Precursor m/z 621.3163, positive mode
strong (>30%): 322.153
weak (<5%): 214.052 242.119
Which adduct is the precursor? [2M+Na]+
Chemical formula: C17H21N3O2
Formula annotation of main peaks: 322.153 C17H21N3NaO2+
Substructures: amide, methoxy, benzene ring, pyrazole
Name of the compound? 1-(4-methoxyphenyl)-N-[(1H-pyrazol-3-yl)methyl]cyclopentane-1-carboxamide
Canonical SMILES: COc1ccc(C2(C(=O)NCc3cc[nH]n3)CCCC2)cc1
MS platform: Bruker timsTOF Pro 2
Which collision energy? 60 eV
Collision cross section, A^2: 241.4
